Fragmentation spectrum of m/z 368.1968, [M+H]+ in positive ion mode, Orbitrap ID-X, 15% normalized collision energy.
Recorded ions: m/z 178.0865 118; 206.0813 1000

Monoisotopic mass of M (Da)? 367.1896
Candidate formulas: C21H25N3O3 (-0.2 ppm), C13H26F5N3O3 (+0.2 ppm), C11H23F2N9O3 (+0.9 ppm), C13H27ClFN7O2 (-1.0 ppm); 23 CHNOPSFCl formulas within 5 ppm
Which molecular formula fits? C21H25N3O3
Precursor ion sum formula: C21H26N3O3+
Neutral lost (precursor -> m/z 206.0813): C10H14N2
How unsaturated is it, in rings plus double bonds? 11
Best-matching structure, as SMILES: CN1CCN(C(=O)C2CCCCN2C(=O)c2ccco2)Cc2ccccc21
